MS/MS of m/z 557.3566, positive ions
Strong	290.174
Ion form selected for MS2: [2M+Na]+. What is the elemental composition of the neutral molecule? C15H25NO3. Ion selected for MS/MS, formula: C30H50N2NaO6+. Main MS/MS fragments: 290.174 C15H25NNaO3+. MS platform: Bruker timsTOF Pro 2. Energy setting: 20 eV. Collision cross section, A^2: 230.0.
